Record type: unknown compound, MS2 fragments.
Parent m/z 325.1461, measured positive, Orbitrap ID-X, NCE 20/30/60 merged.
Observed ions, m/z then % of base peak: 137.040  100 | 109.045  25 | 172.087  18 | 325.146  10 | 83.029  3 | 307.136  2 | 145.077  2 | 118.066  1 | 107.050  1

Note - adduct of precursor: [M+H]+. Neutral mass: 324.1386. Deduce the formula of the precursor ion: C18H18FN4O+. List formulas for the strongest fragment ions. 172.087 C10H10N3+; 137.040 C8H6FO+; 109.045 C7H6F+. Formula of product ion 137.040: C8H6FO+. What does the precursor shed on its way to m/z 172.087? C8H8FNO. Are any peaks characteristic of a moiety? 109.045 = fluorobenzyl. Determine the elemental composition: C18H17FN4O. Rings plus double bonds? 12. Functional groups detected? amide, benzene ring, aryl fluoride. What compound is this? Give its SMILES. Cc1cccc(C(=O)NCCc2cnn(-c3ccccc3)n2)c1F.
